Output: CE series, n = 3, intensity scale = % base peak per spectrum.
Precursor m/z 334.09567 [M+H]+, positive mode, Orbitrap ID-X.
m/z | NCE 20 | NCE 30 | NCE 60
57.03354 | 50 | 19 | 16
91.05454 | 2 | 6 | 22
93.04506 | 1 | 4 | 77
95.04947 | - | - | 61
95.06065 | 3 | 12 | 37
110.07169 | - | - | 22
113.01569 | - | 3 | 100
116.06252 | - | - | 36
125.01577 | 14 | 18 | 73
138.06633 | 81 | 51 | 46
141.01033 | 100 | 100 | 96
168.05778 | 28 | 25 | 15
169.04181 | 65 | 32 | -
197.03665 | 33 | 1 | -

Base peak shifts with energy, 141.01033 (C7H6ClO+) first, then 113.01569 (C6H6Cl+) at the top of the ramp.
{"fragments": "197.03665 C10H10ClO2+, 169.04181 C9H10ClO+, 168.05778 C9H11ClN+, 141.01033 C7H6ClO+, 138.06633 C6H8N3O+, 125.01577 C7H6Cl+, 116.06252 C9H8+, 113.01569 C6H6Cl+", "formula": "C16H16ClN3O3", "smiles": "CCC(NC(=O)c1ccnc(C)n1)(C(=O)O)c1ccc(Cl)cc1"}
